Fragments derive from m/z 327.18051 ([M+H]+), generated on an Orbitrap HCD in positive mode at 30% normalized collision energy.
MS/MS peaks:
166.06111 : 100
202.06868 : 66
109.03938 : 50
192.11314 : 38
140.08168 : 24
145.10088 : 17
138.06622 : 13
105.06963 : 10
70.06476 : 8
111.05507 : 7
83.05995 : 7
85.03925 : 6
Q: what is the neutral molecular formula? C18H22N4O2. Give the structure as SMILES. CC1(C)CN(C(=O)NCc2nc(C3CC3)no2)C1c1ccccc1.
